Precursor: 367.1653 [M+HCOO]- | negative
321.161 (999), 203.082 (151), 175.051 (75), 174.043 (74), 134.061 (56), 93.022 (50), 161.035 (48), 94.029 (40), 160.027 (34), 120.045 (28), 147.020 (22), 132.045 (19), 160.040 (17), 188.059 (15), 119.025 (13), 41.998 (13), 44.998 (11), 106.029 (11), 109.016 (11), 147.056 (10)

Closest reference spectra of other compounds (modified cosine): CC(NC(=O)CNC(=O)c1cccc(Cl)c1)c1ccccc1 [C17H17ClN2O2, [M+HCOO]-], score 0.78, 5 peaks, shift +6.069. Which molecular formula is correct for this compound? C20H22N2O2. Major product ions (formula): 321.161 C20H21N2O2-; 203.082 C11H11N2O2-; 175.051 C9H7N2O2-; 174.043 C9H6N2O2-; 161.035 C8H5N2O2-; 134.061 C8H8NO-; 94.029 C5H4NO-; 93.022 C5H3NO-. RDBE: 11. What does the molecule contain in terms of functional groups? amide; benzene ring; pyridine. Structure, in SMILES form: Cc1ccccc1C1CC(N(C(=O)c2cncc(O)c2)C2CC2)C1. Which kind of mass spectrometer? Orbitrap ID-X. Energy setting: NCE 15/20/60 merged.
